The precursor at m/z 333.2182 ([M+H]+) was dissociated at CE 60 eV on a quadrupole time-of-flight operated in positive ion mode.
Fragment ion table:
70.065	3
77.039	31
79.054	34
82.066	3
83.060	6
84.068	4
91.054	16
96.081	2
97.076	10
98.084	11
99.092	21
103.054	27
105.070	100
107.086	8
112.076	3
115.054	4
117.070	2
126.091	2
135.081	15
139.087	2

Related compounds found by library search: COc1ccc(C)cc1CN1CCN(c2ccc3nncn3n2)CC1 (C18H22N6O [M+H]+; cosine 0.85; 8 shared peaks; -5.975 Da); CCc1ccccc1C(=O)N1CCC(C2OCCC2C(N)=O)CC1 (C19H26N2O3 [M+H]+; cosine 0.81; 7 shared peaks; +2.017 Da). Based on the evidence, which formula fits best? C19H28N2O3. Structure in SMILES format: Cc1cc(C)cc(OCC(=O)N2CCN(CC3CCOC3)CC2)c1.
